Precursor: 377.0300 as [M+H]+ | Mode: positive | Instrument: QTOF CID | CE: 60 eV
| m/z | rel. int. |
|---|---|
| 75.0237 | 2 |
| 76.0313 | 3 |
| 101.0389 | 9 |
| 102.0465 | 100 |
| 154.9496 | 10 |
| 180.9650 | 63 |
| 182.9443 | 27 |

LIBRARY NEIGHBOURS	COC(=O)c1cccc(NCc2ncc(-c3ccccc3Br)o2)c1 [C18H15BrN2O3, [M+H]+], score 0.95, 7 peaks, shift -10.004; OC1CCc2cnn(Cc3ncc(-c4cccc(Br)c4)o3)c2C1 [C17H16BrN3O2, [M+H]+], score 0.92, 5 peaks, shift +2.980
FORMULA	C17H14BrFN2O2
SMILES	COc1ccc(F)c(NCc2ncc(-c3ccccc3Br)o2)c1
